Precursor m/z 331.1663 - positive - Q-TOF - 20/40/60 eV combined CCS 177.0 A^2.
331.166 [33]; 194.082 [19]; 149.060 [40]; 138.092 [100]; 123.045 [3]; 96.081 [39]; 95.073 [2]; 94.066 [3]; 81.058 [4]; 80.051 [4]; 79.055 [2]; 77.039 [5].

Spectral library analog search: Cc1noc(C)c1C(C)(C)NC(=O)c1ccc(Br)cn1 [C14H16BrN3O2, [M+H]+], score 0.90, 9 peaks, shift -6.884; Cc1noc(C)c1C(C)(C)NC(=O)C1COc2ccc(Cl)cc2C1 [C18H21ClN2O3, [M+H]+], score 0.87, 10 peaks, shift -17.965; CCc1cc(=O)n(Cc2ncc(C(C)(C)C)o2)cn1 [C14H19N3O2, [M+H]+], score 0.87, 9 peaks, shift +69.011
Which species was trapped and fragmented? [M+H]+
What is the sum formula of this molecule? C18H22N2O4
Elemental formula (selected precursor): C18H23N2O4+
Q: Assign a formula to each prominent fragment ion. 149.060 C9H9O2+; 138.092 C8H12NO+; 96.081 C6H10N+
What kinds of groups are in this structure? amide, benzene ring
Structure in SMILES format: Cc1noc(C)c1C(C)(C)NC(=O)Cc1ccc2c(c1)OCCO2
Compound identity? 2-(2,3-dihydro-1,4-benzodioxin-6-yl)-N-[2-(3,5-dimethyl-1,2-oxazol-4-yl)propan-2-yl]acetamide
